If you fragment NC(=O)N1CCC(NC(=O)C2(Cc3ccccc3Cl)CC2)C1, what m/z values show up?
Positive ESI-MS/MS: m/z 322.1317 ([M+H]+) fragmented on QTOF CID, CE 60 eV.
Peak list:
strong (>30%): 115.054 [C9H7+] 125.016 [C7H6Cl+] 128.062 [C10H8+] 129.070 [C10H9+] 130.078 [C10H10+]
medium (5-30%): 127.055 [C10H7+] 137.015 [C8H6Cl+]
weak (<5%): 89.039 [C7H5+] 99.001 101.040 [C8H5+] 102.047 [C8H6+] 150.023 [C9H7Cl+] 151.029 163.031 [C10H8Cl+] 165.047 [C10H10Cl+]
